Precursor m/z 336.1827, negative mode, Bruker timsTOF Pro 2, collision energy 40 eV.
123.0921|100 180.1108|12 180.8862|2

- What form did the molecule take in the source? [M-H]-
- Calculate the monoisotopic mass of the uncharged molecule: 337.1903
- Which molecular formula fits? C19H23N5O
- Top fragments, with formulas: 123.0921 C7H11N2-
- Compound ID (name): N,1-dimethyl-N-[(5-phenyl-1H-pyrazol-3-yl)methyl]-3-(propan-2-yl)-1H-pyrazole-5-carboxamide
- Predicted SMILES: CC(C)c1cc(C(=O)N(C)Cc2cc(-c3ccccc3)[nH]n2)n(C)n1
